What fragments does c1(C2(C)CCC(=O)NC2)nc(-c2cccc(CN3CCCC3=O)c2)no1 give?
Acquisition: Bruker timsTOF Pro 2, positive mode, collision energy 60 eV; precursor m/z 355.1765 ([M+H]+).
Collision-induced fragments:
strong (>30%): 116.050 131.061 199.087
medium (5-30%): 89.039 104.050 112.076 132.045 270.124
CCS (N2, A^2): 177.0
